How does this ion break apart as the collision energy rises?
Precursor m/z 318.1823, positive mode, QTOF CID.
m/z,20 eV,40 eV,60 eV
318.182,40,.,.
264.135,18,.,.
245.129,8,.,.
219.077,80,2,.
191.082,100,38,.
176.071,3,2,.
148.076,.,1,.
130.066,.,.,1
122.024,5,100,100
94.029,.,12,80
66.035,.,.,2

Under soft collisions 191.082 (C10H11N2O2+) leads; under hard collisions 122.024 (C6H4NO2+) leads.
{"adduct": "[M+H]+", "formula": "C17H23N3O3", "smiles": "CN(C)C(=O)C1CCCN1C(=O)c1ccnc(OC2CCC2)c1"}
